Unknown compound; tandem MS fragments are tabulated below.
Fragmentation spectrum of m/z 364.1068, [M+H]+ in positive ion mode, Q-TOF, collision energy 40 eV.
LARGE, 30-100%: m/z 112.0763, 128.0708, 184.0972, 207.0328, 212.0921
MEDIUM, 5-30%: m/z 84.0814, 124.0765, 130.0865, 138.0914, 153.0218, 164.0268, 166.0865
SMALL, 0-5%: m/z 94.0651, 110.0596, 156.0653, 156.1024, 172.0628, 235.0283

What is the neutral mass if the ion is [M+H]+? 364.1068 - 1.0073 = 363.0995 Da.
For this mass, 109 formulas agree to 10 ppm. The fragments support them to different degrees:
C12H15F2N5O6 +1.3 ppm, 100%
C15H17N5O4S -1.7 ppm, 100%
C17H18ClN3O4 +2.6 ppm, 100%
Fragments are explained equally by C17H18ClN3O4 and C12H15F2N5O6; identified formula C17H18ClN3O4 (+2.6 ppm, RDBE 10).
The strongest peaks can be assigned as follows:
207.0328 C10H8ClN2O+, loss of C7H11NO3
184.0972 C9H14NO3+, loss of C8H5ClN2O
166.0865 C9H12NO2+, loss of C8H7ClN2O2
153.0218 C7H6ClN2+, loss of C10H13NO4
128.0708 C6H10NO2+, loss of C11H9ClN2O2
112.0763 C6H10NO+, loss of C11H9ClN2O3
84.0814 C5H10N+, loss of C12H9ClN2O4; tetrahydropyridinium (piperidine type)
We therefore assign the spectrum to O=C(O)C1CCCN(C(=O)CCc2nc(-c3ccc(Cl)cc3)no2)C1, a compound of formula C17H18ClN3O4.
